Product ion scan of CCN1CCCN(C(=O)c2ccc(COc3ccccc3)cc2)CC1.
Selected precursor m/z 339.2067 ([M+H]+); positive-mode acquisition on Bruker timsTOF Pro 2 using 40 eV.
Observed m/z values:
strong (>30%): 118.0423 [C8H6O+]
medium (5-30%): 90.0472 [C7H6+] 175.1000 [C11H13NO+] 183.0812 [C13H11O+] 203.1312 [C13H17NO+] 211.0762 [C14H11O2+]
weak (<5%): 89.0392 [C7H5+] 155.0859 [C12H11+]
